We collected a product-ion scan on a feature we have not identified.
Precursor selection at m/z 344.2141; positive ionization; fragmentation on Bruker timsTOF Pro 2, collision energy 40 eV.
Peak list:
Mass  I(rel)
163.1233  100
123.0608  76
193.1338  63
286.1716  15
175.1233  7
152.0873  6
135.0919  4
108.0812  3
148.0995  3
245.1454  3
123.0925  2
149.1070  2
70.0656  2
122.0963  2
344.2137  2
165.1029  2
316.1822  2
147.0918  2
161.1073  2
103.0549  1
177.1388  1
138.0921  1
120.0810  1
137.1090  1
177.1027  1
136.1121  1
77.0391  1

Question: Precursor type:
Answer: [M+H]+
Question: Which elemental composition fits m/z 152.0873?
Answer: C9H11FN+
Question: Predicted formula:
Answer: C20H26FN3O
Question: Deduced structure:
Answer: CCn1cnc2c1CCN(Cc1cccc(C)c1F)C21CCOCC1
Question: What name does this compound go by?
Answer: 1-ethyl-5-[(2-fluoro-3-methylphenyl)methyl]-1,5,6,7-tetrahydrospiro[imidazo[4,5-c]pyridine-4,4'-oxane]
